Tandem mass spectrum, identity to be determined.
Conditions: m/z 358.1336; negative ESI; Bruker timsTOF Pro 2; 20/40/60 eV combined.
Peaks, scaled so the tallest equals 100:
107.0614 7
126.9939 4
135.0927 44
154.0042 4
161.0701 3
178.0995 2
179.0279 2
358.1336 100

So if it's [M-H]-, the molecule itself is 358.1336 + 1.0073 = 359.1409 Da.
There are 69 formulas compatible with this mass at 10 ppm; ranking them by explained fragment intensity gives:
C12H22ClN9S +0.4 ppm, 100%
C14H19F2N5O4 +1.0 ppm, 100%
C19H22ClN3O2 +2.3 ppm, 100%
C14H23Cl2N7 +4.7 ppm, 100%
On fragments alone C19H22ClN3O2 and C14H23Cl2N7 are a draw. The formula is C19H22ClN3O2 (+2.3 ppm, RDBE 10).
Peak-by-peak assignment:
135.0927 C8H11N2-, loss of C11H10ClNO2
126.9939 C6H4ClO-, loss of C13H17N3O
107.0614 C6H7N2-, loss of C13H14ClNO2
Note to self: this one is O=C(Cc1n[nH]c2c1CCCC2)NC1CCCOc2c(Cl)cccc21, C19H22ClN3O2.
